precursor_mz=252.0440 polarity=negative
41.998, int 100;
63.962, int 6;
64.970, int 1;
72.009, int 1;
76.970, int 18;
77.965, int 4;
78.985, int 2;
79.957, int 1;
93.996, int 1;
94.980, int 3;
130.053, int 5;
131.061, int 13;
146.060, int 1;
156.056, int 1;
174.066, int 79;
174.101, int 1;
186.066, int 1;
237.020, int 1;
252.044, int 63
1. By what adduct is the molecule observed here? [M-H]-
2. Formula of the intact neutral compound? C10H11N3O3S
3. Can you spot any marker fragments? 41.998 = cyanate
4. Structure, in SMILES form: Cc1[nH]nc2ccc(C(=O)NS(C)(=O)=O)cc12
5. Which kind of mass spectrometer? Orbitrap ID-X
6. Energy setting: NCE 45%
